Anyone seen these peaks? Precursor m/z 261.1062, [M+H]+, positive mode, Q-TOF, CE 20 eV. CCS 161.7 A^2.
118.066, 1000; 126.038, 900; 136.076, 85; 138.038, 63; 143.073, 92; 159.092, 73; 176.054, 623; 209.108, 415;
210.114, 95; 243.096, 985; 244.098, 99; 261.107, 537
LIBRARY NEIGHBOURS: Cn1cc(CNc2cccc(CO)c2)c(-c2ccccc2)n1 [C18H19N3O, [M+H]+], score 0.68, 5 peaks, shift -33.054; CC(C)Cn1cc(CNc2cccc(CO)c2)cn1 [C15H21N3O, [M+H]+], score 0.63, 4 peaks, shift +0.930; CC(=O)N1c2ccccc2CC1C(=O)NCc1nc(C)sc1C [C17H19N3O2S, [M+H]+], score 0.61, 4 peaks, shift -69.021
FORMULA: C14H16N2OS
GROUPS: alcohol; aniline nitrogen; benzene ring; thiazole
SMILES: OCc1cccc(NCc2cnc(C3CC3)s2)c1
